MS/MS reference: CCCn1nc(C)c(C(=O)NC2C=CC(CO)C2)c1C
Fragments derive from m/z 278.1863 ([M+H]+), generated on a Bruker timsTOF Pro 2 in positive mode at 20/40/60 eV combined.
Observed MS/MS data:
[79.0548] 9
[97.0766] 34
[123.0558] 35
[139.1235] 13
[140.0823] 17
[165.1029] 22
[182.1293] 21
[278.1873] 100
